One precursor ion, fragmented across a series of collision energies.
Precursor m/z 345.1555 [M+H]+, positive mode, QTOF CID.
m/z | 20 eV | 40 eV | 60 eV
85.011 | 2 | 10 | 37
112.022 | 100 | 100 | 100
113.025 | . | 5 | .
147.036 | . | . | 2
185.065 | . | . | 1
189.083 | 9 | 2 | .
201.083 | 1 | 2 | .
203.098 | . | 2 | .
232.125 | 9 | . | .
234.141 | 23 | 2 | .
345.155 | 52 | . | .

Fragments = 234.141 C13H17FN3+, 112.022 C5H6NS+
Formula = C18H21FN4S
Name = 5-fluoro-2-[3-({methyl[(4-methyl-1,3-thiazol-5-yl)methyl]amino}methyl)pyrrolidin-1-yl]benzonitrile
Smiles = c1(C#N)cc(F)ccc1N1CCC(CN(C)Cc2scnc2C)C1
